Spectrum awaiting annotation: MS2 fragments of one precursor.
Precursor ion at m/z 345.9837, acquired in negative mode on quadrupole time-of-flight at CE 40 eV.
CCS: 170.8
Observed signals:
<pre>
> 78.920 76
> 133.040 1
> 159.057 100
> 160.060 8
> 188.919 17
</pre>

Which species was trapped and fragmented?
[M-H]-
Mass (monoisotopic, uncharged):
346.9906
Best-matching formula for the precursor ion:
C14H9BrN3O3-
What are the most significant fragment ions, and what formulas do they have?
78.920 Br-
Calculated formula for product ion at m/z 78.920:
Br-
Interpret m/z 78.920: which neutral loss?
C14H9N3O3
Fingerprint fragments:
78.920 = bromide
Which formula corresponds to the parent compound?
C14H10BrN3O3
Total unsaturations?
11
Can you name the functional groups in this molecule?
amide, benzene ring, furan, aryl bromide
Predicted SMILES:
CC(=O)Nc1ccccc1-c1noc(-c2coc(Br)c2)n1
